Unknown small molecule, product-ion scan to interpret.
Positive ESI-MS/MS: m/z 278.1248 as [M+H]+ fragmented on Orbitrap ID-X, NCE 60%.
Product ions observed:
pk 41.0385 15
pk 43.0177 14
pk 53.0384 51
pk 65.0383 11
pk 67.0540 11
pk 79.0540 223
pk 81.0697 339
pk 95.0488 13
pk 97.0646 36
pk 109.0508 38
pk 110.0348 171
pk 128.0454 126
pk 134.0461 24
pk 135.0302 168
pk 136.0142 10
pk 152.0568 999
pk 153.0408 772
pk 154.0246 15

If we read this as [M+H]+, the neutral should be 278.1248 - 1.0073 = 277.1175 Da.
We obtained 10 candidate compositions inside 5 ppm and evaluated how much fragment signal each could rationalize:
C12H15N5O3 +0.1 ppm, 100%
C12H23NO2S2 +1.8 ppm, 87%
C7H16ClN9O +3.2 ppm, 56%
Peak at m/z 109.0508: consistent with C4H5N4+ from C12H15N5O3, impossible for C12H23NO2S2.
Formula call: C12H15N5O3 | +0.1 ppm | RDBE 8
Annotated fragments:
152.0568 C5H6N5O+, loss of C7H10O2; protonated guanine
135.0302 C5H3N4O+, loss of C7H13NO2
109.0508 C4H5N4+, loss of C8H11NO3
97.0646 C6H9O+, loss of C6H7N5O2
81.0697 C6H9+, loss of C6H7N5O3
79.0540 C6H7+, loss of C6H9N5O3
53.0384 C4H5+, loss of C8H11N5O3
Fragment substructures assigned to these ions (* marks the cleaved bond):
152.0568 *n1cnc2c(=O)nc(N)[nH]c21
135.0302 *c1nc(=O)c2ncn(*)c2[nH]1
97.0646 *C1CC(O)C(*)C1=C
Chemical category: Nucleosides, nucleotides, and analogues / Nucleoside and nucleotide analogues
Here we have Entecavir, C12H15N5O3, whose SMILES is C=C1C(CO)C(O)CC1n1cnc2c(=O)nc(N)[nH]c21.
